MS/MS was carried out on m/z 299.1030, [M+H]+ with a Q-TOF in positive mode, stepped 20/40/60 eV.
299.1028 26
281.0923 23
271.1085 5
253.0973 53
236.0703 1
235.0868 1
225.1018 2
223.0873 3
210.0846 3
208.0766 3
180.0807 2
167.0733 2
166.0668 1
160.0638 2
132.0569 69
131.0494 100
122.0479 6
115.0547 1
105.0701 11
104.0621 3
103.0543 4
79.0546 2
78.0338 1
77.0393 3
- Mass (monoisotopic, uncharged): 298.0954
- Formula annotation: C16H14N2O4
- Which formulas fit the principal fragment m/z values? 281.0923 C16H13N2O3+, 271.1085 C15H15N2O3+, 253.0973 C15H13N2O2+, 132.0569 C9H8O+, 131.0494 C9H7O+, 122.0479 C6H6N2O+, 105.0701 C8H9+, 103.0543 C8H7+
- What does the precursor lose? H2O (water) to 281.0923; CO (carbon monoxide) to 271.1085; CH2O2 (formic acid (or H2O + CO)) to 253.0973
- Structural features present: carboxylic acid, amide, benzene ring, pyridine
- SMILES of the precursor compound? O=C(NC1COc2ccccc2C1)c1ccc(C(=O)O)nc1
